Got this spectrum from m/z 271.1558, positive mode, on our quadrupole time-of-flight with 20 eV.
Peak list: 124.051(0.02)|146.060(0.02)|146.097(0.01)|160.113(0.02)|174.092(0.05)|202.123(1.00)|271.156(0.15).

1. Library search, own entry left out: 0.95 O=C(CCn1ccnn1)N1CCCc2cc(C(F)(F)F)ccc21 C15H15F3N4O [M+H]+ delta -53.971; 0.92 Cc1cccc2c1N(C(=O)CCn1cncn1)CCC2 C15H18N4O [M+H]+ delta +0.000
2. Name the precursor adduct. [M+H]+
3. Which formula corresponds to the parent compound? C15H18N4O
4. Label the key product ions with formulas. 202.123 C13H16NO+, 174.092 C11H12NO+
5. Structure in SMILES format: Cc1ccc2c(c1)CCCN2C(=O)CCn1cncn1
